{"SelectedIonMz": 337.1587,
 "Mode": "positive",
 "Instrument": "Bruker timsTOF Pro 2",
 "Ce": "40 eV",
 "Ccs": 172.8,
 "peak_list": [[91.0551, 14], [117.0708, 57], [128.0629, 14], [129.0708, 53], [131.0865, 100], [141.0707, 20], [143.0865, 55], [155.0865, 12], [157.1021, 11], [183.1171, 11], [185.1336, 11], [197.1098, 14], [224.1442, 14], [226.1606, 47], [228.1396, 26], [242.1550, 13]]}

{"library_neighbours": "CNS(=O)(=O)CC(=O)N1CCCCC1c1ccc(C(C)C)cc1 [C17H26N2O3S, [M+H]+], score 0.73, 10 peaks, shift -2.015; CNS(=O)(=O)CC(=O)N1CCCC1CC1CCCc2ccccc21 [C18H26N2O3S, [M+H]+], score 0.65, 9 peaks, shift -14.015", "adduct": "[M+H]+", "candidate_formulas": "C17H24N2O3S (+2.0 ppm), C16H26ClFO4 (+3.1 ppm), C13H24N2O8 (-5.5 ppm), C18H25O4P (+7.1 ppm), C17H27ClF2S (+7.2 ppm); 50 CHNOPSFCl formulas within 10 ppm", "formula": "C17H24N2O3S", "rdbe": "7", "smiles": "CNS(=O)(=O)CC(=O)N1CCCC1C1CCCc2ccccc21"}
